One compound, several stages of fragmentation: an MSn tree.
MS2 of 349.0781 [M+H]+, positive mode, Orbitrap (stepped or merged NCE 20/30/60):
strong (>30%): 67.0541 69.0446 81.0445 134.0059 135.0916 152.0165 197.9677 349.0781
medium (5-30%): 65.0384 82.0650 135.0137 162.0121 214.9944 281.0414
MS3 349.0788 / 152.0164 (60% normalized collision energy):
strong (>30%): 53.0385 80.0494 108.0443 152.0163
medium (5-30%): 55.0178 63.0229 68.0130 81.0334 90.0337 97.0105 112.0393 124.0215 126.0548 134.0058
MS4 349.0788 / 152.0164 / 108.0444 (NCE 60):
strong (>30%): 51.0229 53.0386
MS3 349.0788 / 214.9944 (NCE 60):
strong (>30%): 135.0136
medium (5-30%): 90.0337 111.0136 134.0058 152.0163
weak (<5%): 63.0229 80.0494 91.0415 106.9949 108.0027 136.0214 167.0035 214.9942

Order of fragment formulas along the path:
C15H17N4O2S2+, minus C8H10N2 gives C7H7N2O2S2+
1. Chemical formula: C15H16N4O2S2
2. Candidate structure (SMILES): O=S(=O)(NC1CC(Cn2cccn2)C1)c1cnc2ccsc2c1
